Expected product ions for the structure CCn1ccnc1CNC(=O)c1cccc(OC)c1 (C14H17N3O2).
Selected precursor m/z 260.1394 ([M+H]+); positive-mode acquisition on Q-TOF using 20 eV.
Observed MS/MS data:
#mass | height [%] | annotation
81.046 | 3 | C4H5N2+
97.077 | 6 | C5H9N2+
109.077 | 100 | C6H9N2+
135.045 | 28 | C8H7O2+
260.140 | 61 | C14H18N3O2+
CCS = 164.2
